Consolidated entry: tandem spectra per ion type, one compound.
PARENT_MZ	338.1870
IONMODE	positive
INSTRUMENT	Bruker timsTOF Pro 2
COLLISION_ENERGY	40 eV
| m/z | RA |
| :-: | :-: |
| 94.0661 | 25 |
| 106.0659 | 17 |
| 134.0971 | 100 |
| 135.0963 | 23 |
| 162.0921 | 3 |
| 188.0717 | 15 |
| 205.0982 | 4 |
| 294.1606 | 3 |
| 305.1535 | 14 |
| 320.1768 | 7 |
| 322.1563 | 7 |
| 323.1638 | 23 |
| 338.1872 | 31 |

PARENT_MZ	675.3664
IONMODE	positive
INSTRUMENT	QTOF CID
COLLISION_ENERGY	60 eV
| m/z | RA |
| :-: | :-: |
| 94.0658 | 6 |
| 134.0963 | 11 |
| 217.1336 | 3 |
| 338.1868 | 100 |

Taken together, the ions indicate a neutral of 337.1797 from 338.1870 as [M+H]+, 337.1796 from 675.3664 as [2M+H]+.
Q: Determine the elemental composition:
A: C20H23N3O2
Q: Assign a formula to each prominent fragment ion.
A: from the [M+H]+ precursor, 323.1638 C19H21N3O2+, 305.1535 C19H19N3O+, 188.0717 C11H10NO2+, 134.0971 C9H12N+, 94.0661 C6H8N+
Q: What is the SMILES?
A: C1(=O)Nc2ccc(C(=O)NC(C)(C)c3ccc(C)nc3)cc2C1(C)C
Q: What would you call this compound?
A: 3,3-dimethyl-N-[2-(6-methylpyridin-3-yl)propan-2-yl]-2-oxo-2,3-dihydro-1H-indole-5-carboxamide
